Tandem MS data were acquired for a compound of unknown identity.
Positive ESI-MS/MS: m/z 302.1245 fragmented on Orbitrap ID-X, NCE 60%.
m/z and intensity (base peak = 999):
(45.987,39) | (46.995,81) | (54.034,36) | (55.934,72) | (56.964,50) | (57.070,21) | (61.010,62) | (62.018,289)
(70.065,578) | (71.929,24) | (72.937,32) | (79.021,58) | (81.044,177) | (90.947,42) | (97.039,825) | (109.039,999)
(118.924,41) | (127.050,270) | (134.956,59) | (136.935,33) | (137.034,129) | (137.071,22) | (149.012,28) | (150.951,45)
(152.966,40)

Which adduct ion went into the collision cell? [M+H]+
Best-fit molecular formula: C14H15N5O3
Enter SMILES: O=C(Cn1ncccc1=O)N1CCC(Oc2cnccn2)C1
